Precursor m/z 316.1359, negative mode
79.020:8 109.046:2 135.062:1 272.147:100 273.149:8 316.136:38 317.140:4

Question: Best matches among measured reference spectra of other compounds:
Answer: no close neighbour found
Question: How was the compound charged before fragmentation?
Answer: [M-H]-
Question: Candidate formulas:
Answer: C18H20FNO3 (+1.4 ppm), C15H21F2NO4 (-2.2 ppm), C12H21FN5O2P (+4.7 ppm); 39 CHNOPSFCl formulas within 10 ppm
Question: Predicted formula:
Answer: C18H20FNO3
Question: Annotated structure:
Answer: O=C(O)c1ccoc1CN1CCC(Cc2cccc(F)c2)CC1
Question: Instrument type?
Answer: Bruker timsTOF Pro 2
Question: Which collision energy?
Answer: 20/40/60 eV combined
Question: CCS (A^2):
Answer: 182.6
